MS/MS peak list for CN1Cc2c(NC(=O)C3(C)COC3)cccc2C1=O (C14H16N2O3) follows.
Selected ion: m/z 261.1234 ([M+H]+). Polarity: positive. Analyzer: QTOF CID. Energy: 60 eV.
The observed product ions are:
above 30% of base peak: 162.0789,161.0721,147.0564,146.0616,134.0613,132.0451,131.0734,130.0661,119.0611,106.0660,104.0501,77.0390
